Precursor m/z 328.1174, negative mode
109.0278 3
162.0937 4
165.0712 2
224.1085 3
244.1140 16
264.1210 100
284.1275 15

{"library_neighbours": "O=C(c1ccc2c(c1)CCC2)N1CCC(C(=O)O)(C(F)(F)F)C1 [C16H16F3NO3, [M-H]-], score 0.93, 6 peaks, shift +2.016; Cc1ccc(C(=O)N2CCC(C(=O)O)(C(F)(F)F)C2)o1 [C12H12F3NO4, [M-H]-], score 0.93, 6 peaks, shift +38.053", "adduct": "[M-H]-", "neutral_mass": "329.1239", "formula": "C16H18F3NO3", "precursor_ion": "C16H17F3NO3-", "fragments": "284.1275 C15H17F3NO-; 264.1210 C15H16F2NO-; 244.1140 C15H15FNO-", "smiles": "CC(C)c1ccc(C(=O)N2CCC(C(=O)O)(C(F)(F)F)C2)cc1", "instrument": "Bruker timsTOF Pro 2", "collision_energy": "20 eV", "ccs": "244.4"}
